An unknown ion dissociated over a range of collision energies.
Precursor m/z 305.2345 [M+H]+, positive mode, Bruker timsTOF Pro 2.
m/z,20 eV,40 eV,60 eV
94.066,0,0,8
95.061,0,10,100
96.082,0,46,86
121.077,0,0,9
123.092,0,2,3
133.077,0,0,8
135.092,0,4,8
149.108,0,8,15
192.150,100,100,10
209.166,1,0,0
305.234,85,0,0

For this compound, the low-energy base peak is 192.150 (C11H18N3+) and the high-energy base peak is 95.061 (C5H7N2+).
{"formula": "C17H28N4O", "smiles": "CC(C(=O)NC1CCCC1)N1CCC(c2ccnn2C)CC1"}
